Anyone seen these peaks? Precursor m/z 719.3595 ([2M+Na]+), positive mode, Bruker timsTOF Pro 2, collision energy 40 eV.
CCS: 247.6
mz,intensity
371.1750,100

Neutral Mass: 348.1849
Formula: C19H25FN2O3
